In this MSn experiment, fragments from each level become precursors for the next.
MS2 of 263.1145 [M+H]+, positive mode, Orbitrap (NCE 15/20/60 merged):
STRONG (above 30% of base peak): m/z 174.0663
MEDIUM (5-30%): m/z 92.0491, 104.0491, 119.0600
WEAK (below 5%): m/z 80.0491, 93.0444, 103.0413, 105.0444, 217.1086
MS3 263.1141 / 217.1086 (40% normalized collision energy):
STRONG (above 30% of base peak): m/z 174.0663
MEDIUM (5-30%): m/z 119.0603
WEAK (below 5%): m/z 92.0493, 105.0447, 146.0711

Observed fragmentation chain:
C12H15N4O3+, minus CH2O2 gives C11H13N4O+
{"formula": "C12H14N4O3", "smiles": "CC(NC(=O)c1cnn(C)c1-n1cccc1)C(=O)O"}
